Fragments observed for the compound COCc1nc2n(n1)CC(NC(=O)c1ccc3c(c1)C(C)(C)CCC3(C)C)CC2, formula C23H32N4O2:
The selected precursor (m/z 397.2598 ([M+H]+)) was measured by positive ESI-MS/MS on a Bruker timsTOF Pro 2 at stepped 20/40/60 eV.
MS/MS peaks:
mz:131.0860 ab:2 "C10H11+"
mz:134.0721 ab:65 "C7H8N3+"
mz:145.1022 ab:3 "C11H13+"
mz:172.1248 ab:3 "C13H16+"
mz:200.1203 ab:2
mz:215.1441 ab:59 "C15H19O+"
mz:348.2094 ab:2 "C22H26N3O+"
mz:365.2350 ab:15 "C22H29N4O+"
mz:397.2622 ab:100 "C23H33N4O2+"
Ion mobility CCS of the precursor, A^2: 211.3
